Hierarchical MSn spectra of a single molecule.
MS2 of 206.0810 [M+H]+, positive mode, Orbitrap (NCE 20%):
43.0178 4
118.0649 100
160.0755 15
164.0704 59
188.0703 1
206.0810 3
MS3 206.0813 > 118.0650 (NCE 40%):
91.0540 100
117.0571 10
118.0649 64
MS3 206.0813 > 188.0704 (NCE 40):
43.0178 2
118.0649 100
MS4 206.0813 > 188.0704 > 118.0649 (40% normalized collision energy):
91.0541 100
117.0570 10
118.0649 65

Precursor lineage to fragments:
C11H12NO3+ -(C3H4O3)-> C8H8N+
C11H12NO3+ -(H2O)-> C11H10NO2+ -(C3H2O2)-> C8H8N+
Formula	C11H11NO3
Smiles	CC(=O)N1c2ccccc2CC1C(=O)O
